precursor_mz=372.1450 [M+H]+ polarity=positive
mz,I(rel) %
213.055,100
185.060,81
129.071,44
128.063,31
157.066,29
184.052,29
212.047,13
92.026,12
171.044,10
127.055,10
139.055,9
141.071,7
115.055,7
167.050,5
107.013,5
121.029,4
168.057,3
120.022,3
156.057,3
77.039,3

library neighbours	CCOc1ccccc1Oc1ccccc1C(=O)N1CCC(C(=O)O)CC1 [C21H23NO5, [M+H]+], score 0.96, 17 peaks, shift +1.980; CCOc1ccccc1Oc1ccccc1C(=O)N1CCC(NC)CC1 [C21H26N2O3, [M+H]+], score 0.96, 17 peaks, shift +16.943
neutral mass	371.1369
candidate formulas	C20H21NO6 (+2.3 ppm), C15H27F2NO3S2 (-6.2 ppm), C10H23Cl2N9O2 (+6.9 ppm); 81 CHNOPSFCl formulas within 10 ppm
formula	C20H21NO6
fragments	213.055 C13H9O3+, 185.060 C12H9O2+, 157.066 C11H9O+
groups	carboxylic acid; amide; benzene ring; morpholine
smiles	CCOc1ccccc1Oc1ccccc1C(=O)N1CCOC(C(=O)O)C1
name	4-[2-(2-ethoxyphenoxy)benzoyl]morpholine-2-carboxylic acid
instrument	Bruker timsTOF Pro 2
collision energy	60 eV
ccs	182.4
